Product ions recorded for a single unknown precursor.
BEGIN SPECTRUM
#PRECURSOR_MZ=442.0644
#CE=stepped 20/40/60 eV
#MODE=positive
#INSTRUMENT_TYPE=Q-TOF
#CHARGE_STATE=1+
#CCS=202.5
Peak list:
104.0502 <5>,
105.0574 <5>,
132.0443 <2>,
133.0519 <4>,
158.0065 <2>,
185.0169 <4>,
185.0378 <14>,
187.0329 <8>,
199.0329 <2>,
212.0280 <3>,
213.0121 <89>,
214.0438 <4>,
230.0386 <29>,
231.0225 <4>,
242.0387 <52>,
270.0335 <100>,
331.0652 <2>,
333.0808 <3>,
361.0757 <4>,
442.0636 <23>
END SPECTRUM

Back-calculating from [M+H]+, 442.0644 - 1.0073 yields a neutral mass of 441.0571 Da.
Of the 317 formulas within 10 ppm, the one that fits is C19H15N5O4S2 (+1.3 ppm, RDBE 15).
Annotated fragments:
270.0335 C13H8N3O2S+, loss of C6H8N2O2S
242.0387 C12H8N3OS+, loss of C7H8N2O3S
230.0386 C11H8N3OS+, loss of C8H8N2O3S
213.0121 C11H5N2OS+, loss of C8H11N3O3S
185.0378 C7H9N2O2S+, loss of C12H7N3O2S
Rough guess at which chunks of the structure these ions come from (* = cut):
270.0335 *C(=O)Cn1cnc2c(-c3ccccc3)nsc2c1=O
242.0387 *Cn1cnc2c(-c3ccccc3)nsc2c1=O
230.0386 *n1cnc2c(-c3ccccc3)nsc2c1=O
Compound: NS(=O)(=O)c1cccc(NC(=O)Cn2cnc3c(-c4ccccc4)nsc3c2=O)c1; Formula: C19H15N5O4S2
